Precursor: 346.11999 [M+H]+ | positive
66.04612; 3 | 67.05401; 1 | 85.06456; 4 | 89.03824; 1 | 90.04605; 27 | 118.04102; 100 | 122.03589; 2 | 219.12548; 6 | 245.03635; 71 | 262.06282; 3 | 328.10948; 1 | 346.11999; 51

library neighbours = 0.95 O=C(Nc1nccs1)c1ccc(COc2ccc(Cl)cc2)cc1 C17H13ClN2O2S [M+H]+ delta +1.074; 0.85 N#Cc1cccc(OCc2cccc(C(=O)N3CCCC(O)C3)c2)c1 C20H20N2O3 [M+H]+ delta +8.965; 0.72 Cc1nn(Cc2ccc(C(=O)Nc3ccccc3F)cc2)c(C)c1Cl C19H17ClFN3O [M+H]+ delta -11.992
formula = C19H20ClNO3
smiles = O=C(NCC1CCCO1)c1ccc(COc2ccc(Cl)cc2)cc1
instrument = Orbitrap ID-X
collision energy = merged NCE 20/30/60
